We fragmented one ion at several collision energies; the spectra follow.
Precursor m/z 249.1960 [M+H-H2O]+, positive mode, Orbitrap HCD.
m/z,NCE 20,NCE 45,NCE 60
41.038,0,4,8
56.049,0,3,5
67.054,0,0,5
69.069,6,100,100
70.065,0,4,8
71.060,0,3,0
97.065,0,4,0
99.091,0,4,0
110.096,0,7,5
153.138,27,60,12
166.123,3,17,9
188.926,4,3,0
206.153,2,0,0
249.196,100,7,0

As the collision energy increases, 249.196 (C15H25N2O+) gives way to 69.069 (C5H9+) as the dominant ion.
Determine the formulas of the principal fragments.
166.123 C10H16NO+, 153.138 C9H17N2+, 69.069 C5H9+
Which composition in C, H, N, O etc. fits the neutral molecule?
C15H26N2O2
In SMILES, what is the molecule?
O=C(C1CCCC1)N1CCN(CC(O)C2CC2)CC1
